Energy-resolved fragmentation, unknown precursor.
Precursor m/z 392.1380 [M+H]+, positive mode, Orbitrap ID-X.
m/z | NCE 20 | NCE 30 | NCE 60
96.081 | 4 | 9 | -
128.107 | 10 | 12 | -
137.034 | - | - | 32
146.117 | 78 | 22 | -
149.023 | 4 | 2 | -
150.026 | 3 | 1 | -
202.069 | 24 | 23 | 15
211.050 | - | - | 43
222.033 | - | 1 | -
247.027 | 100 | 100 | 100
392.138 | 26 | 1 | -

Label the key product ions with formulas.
247.027 C12H8ClN2O2+, 211.050 C12H7N2O2+, 146.117 C7H16NO2+, 137.034 C6H5N2O2+, 128.107 C7H14NO+
Which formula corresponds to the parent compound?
C19H22ClN3O4
Report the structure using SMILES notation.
COCC1(O)CCN(C(=O)Nc2ccnc(Oc3ccccc3Cl)c2)CC1
